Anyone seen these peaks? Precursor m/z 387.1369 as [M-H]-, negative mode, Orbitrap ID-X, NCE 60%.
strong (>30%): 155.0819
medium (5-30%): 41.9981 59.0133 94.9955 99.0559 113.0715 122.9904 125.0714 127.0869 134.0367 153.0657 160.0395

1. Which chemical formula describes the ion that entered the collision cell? C20H23N2O4S-
2. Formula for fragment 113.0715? C5H9N2O-
3. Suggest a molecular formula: C20H24N2O4S
4. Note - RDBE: 10
5. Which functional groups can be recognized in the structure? amide, alcohol, methoxy, benzene ring, pyrrolidine, thiophene
6. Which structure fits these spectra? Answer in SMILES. COc1ccc(C(O)CNC(=O)C2CCCN2C(=O)Cc2cccs2)cc1
